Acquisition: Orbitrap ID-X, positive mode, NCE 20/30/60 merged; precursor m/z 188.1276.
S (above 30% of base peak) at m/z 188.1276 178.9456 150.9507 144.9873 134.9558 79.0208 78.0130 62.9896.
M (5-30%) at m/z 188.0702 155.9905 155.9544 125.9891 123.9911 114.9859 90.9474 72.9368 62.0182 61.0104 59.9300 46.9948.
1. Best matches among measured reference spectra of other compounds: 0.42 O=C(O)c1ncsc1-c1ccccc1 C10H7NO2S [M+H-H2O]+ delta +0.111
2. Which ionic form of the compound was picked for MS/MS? [M+H-H2O]+
3. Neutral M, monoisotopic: 205.1314
4. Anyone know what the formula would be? C9H19NO4
5. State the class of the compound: Lipids and lipid-like molecules > Fatty Acyls > Fatty amides
6. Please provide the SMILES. CC(C)(CO)C(O)C(=O)NCCCO
